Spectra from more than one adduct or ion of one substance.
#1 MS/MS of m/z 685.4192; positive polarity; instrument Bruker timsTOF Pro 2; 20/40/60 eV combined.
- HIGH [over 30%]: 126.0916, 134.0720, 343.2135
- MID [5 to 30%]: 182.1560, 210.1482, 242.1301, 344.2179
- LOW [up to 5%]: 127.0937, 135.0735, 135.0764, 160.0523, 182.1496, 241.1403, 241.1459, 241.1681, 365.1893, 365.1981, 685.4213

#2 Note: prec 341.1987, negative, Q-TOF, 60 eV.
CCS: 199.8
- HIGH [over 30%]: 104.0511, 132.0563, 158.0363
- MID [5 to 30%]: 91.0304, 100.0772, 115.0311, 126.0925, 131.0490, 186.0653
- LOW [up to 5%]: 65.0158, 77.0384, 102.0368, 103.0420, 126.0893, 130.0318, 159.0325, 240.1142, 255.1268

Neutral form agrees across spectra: 342.2060 from 685.4192 as [2M+H]+, 342.2060 from 341.1987 as [M-H]-.
Formula: C19H26N4O2
Fragments: from the [M-H]- precursor, 158.0363 C8H4N3O-; 132.0563 C7H6N3-; 126.0925 C7H12NO-; 104.0511 C7H6N-; 100.0772 C5H10NO-
Smiles: CC(C)(C)C(=O)NC1CCC(C(=O)Nc2ccc3c[nH]nc3c2)CC1
Name: 4-(2,2-dimethylpropanamido)-N-(2H-indazol-6-yl)cyclohexane-1-carboxamide
